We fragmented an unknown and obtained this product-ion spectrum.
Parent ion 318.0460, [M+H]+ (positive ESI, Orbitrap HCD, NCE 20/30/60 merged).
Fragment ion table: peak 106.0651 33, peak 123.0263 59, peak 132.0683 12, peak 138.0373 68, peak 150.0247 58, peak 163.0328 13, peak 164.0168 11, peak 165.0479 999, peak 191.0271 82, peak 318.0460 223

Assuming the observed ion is [M+H]+, M is 318.0460 - 1.0073 = 317.0387 Da.
My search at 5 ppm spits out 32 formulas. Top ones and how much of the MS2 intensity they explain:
C14H12N3O2PS -0.2 ppm, 100%
C15H12ClN3OS -0.7 ppm, 100%
C13H8FN5O2S +1.4 ppm, 100%
C10H9F2N5O3S -2.2 ppm, 100%
Fragment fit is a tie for C15H12ClN3OS and C14H12N3O2PS. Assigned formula C15H12ClN3OS (-0.7 ppm, RDBE 11).
Product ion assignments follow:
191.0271 C9H7N2OS+, loss of C6H6ClN
165.0479 C8H9N2S+, loss of C7H4ClNO
150.0247 C7H6N2S+, loss of C8H7ClNO
Here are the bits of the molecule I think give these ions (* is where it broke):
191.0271 *C(=O)Nc1nc2c(C)cccc2s1
165.0479 *Nc1nc2c(C)cccc2s1
150.0247 *Nc1nc2c(*)cccc2s1
Structure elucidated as c1cc(Cl)ccc1NC(=O)Nc1nc2c(C)cccc2s1; its formula is C15H12ClN3OS.
